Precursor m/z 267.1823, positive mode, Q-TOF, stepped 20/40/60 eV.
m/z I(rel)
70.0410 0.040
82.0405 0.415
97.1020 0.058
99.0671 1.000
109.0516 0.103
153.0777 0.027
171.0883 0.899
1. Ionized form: [M+H]+
2. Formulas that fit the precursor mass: C10H23FN4O3 (-1.5 ppm), C13H22N4O2 (+2.8 ppm), C12H27ClN2O2 (-4.1 ppm), C8H23ClN8 (+6.0 ppm), C12H26O6 (+7.8 ppm); 7 CHNOPSFCl formulas within 10 ppm
3. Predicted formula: C13H22N4O2
4. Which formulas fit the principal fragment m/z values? 171.0883 C6H11N4O2+; 99.0671 C3H7N4+; 82.0405 C3H4N3+
5. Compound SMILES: CC(OC1CCCCCC1)C(=O)NCc1nnc[nH]1
